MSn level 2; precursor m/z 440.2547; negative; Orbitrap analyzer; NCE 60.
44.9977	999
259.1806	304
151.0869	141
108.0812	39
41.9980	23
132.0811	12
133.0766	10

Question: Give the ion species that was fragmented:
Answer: [M+HCOO]-
Question: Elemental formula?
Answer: C24H33N3O2
Question: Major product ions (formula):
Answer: 259.1806 C16H23N2O-; 108.0812 C7H10N-
Question: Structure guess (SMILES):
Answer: CCc1ccc(CNC(=O)CC2CCN(C(=O)c3[nH]c(C)c(C)c3C)CC2)cc1
